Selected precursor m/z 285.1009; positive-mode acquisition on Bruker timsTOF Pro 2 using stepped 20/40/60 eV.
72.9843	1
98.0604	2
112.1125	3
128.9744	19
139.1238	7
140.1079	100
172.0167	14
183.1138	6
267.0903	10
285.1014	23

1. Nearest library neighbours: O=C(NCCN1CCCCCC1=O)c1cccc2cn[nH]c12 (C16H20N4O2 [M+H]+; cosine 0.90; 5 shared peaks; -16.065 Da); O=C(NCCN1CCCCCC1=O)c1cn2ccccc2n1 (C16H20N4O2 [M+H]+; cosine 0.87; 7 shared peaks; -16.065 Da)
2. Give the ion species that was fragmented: [M+H]+
3. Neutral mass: 284.0928
4. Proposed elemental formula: C13H17ClN2O3
5. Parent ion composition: C13H18ClN2O3+
6. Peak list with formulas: 172.0167 C7H7ClNO2+; 140.1079 C8H14NO+; 128.9744 C5H2ClO2+
7. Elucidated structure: O=C(NCCN1CCCCCC1=O)c1ccc(Cl)o1
8. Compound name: 5-chloro-N-[2-(2-oxoazepan-1-yl)ethyl]furan-2-carboxamide
